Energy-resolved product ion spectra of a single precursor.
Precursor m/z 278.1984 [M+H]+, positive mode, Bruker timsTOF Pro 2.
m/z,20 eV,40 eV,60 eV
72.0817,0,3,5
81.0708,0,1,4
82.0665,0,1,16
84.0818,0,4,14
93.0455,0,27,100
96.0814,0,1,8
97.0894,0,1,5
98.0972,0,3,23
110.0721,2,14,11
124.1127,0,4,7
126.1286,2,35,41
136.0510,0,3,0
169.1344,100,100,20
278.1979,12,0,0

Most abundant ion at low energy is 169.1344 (C9H17N2O+); at high energy it is 93.0455 (C5H5N2+).
- Candidate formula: C14H23N5O
- Inferred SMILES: CCN1CCC(CNC(=O)NCc2cnccn2)CC1
